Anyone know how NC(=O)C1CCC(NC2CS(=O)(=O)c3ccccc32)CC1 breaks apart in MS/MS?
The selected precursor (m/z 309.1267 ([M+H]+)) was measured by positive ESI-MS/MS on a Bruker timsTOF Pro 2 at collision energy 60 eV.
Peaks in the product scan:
81.070, 100 (C6H9+)
103.055, 74 (C8H7+)
83.086, 58 (C6H11+)
79.054, 54 (C6H7+)
77.039, 48 (C6H5+)
126.093, 33 (C7H12NO+)
108.081, 21 (C7H10N+)
109.065, 15 (C7H9O+)
95.061, 15 (C5H7N2+)
91.055, 9 (C7H7+)
102.048, 8 (C8H6+)
167.018, 7 (C8H7O2S+)
65.038, 4 (C5H5+)
84.080, 4 (C5H10N+)
98.096, 3 (C6H12N+)
93.058, 3 (C6H7N+)
107.050, 2 (C7H7O+)
